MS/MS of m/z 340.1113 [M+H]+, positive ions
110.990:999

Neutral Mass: 339.1041
Candidate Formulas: C18H17N3O2S (-0.4 ppm), C9H19FN7O2PS (-0.7 ppm), C11H22F4NO2PS (-1.4 ppm), C15H21ClF3NS (+1.4 ppm), C19H18NO3P (+4.7 ppm); 36 CHNOPSFCl formulas within 5 ppm
Formula: C18H17N3O2S
Rdbe: 12
Smiles: Cc1noc(C2CN(C(=O)c3cccs3)CC2c2ccccc2)n1
Instrument: Orbitrap ID-X
Collision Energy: NCE 60
